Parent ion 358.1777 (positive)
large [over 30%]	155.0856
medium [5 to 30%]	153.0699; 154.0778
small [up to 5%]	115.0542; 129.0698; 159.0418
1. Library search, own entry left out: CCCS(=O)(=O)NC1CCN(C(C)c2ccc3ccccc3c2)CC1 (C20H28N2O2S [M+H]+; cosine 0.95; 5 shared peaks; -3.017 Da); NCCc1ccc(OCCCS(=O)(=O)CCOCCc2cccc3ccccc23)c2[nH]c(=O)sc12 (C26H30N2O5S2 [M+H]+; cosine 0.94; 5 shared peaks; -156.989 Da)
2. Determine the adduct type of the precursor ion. [M+H]+
3. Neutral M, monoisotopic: 357.1704
4. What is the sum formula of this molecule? C22H22F3N
5. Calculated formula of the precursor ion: C22H23F3N+
6. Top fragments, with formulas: 155.0856 C12H11+, 154.0778 C12H10+, 153.0699 C12H9+
7. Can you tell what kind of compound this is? Naphthalenes
8. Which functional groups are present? secondary amine; benzene ring; trifluoromethyl
9. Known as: Cinacalcet
10. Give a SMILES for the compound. CC(NCCCc1cccc(C(F)(F)F)c1)c1cccc2ccccc12
11. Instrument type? Orbitrap ID-X
12. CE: NCE 60
